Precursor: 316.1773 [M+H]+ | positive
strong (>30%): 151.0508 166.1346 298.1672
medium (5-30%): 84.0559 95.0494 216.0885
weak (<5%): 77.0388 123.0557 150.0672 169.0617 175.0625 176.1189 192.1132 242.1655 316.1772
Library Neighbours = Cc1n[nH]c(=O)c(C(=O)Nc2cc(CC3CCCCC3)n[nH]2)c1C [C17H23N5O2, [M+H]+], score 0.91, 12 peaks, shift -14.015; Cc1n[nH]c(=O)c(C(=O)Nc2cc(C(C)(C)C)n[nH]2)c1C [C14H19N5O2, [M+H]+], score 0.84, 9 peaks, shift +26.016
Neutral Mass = 315.1695
Formula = C16H21N5O2
Precursor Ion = C16H22N5O2+
Fragments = 298.1672 C16H20N5O+, 166.1346 C9H16N3+, 151.0508 C7H7N2O2+
Smiles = Cc1n[nH]c(=O)c(C(=O)Nc2cc(C3CCCCC3)[nH]n2)c1C
Name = N-(5-cyclohexyl-1H-pyrazol-3-yl)-5,6-dimethyl-3-oxo-2,3-dihydropyridazine-4-carboxamide
Instrument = Bruker timsTOF Pro 2
Collision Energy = 40 eV
Ccs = 180.5
